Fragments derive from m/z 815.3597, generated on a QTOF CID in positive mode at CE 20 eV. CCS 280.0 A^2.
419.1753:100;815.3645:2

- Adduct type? [2M+Na]+
- Which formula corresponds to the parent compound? C23H25FN2O3
- Formula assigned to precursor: C46H50F2N4NaO6+
